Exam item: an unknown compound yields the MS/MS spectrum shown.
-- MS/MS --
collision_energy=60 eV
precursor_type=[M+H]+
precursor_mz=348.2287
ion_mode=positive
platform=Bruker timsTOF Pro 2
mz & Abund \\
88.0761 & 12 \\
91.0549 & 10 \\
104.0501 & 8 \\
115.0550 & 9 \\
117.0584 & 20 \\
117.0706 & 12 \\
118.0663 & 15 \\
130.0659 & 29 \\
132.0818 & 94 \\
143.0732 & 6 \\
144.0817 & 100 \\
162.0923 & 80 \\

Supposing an [M+H]+ ion, M works out to 348.2287 - 1.0073 = 347.2214 Da.
Note: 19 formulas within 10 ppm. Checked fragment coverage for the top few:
C19H29N3O3 +1.5 ppm, 98%
C17H26FN7 -5.6 ppm, 75%
C15H25N9O +9.3 ppm, 98%
On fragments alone C19H29N3O3 and C15H25N9O are a draw. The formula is C19H29N3O3 (+1.5 ppm, RDBE 7).
Candidate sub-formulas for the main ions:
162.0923 C10H12NO+, loss of C9H18N2O2
144.0817 C10H10N+, loss of C9H20N2O3
132.0818 C9H10N+, loss of C10H20N2O3
130.0659 C9H8N+, loss of C10H22N2O3
118.0663 C8H8N+, loss of C11H22N2O3
117.0584 C8H7N+, loss of C11H23N2O3
88.0761 C4H10NO+, loss of C15H20N2O2
Substructures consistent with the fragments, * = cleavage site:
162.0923 *CN1CC(O)Cc2ccccc21
144.0817 *CN1CC(*)Cc2ccccc21
132.0818 *C1Cc2ccccc2N(*)C1
130.0659 *C1Cc2ccccc2N(*)C1
Annotation: CC(C)(CNC(=O)CN1CC(O)Cc2ccccc21)N1CCOCC1, C19H29N3O3
